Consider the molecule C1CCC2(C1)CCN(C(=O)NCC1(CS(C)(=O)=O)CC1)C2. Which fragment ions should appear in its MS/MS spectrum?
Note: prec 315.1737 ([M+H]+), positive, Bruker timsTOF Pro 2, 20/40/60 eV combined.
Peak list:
Mass: 315.175; 152.108; 109.102; 126.128; 81.070; 124.113; 169.135; 107.086; 79.054; 235.181; 95.086; 147.048
Abund: 100; 56; 25; 18; 5; 4; 4; 4; 3; 3; 2; 2
CCS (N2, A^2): 175.8
